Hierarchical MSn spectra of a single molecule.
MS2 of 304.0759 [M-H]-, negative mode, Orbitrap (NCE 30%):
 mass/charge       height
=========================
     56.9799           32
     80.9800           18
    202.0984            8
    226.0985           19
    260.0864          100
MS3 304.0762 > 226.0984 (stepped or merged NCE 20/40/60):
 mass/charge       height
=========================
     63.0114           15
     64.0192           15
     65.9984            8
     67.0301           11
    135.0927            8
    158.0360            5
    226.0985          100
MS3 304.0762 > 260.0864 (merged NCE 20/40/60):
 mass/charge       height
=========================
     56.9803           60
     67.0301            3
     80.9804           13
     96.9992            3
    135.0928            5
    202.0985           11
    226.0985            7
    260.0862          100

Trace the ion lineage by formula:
C14H14N3O3S- -(CO2)-> C13H14N3OS-
Question: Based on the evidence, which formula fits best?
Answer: C14H15N3O3S
Question: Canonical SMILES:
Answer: O=C(O)c1csc(NC(=O)c2ccn(C3CCCC3)n2)c1
